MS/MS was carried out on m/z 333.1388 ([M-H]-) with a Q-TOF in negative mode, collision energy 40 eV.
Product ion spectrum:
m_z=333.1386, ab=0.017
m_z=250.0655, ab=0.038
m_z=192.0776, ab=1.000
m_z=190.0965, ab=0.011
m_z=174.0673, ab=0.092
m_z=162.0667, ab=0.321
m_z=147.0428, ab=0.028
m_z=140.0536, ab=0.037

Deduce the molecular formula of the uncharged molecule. C16H22N4O2S
Predicted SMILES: c1(C2CCOCC2)cc(NC(=O)c2csc(C(C)(C)C)n2)n[nH]1
